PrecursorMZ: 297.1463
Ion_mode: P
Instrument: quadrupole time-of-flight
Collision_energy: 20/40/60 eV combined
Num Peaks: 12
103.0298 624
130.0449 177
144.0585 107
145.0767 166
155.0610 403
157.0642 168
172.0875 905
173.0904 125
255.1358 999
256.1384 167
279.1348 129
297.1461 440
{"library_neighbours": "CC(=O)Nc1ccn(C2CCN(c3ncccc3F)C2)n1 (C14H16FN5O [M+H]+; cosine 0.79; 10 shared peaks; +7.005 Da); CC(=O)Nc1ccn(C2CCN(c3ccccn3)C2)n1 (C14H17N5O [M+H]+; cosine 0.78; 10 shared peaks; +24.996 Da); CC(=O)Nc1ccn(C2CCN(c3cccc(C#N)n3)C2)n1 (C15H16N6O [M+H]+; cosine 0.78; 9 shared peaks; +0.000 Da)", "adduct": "[M+H]+", "formula": "C15H16N6O", "precursor_ion": "C15H17N6O+", "neutral_losses": "C2H2O (ketene) to 255.1358", "smiles": "CC(=O)Nc1ccn(C2CCN(c3ncccc3C#N)C2)n1", "name": "N-{1-[1-(3-cyanopyridin-2-yl)pyrrolidin-3-yl]-1H-pyrazol-3-yl}acetamide"}
